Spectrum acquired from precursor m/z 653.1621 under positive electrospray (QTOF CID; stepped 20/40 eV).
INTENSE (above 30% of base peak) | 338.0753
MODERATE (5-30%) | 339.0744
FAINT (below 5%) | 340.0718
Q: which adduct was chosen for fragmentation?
[2M+Na]+
Formula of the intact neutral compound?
C13H15F2N3O2S
Formula, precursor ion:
C26H30F4N6NaO4S2+
